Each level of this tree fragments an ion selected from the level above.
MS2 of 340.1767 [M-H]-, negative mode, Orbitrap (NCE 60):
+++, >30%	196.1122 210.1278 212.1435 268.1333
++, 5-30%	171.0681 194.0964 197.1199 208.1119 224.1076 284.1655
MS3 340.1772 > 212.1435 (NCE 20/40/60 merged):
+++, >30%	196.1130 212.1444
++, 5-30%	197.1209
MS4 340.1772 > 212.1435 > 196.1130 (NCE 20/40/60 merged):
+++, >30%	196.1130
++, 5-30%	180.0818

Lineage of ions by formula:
C18H22N5O2- -(C3H4N4O2)-> C15H18N- -(CH4)-> C14H14N-
{"formula": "C18H23N5O2", "smiles": "CCOC(=O)C1=C(C)Nc2nnnn2C1c1ccc(C(C)(C)C)cc1"}
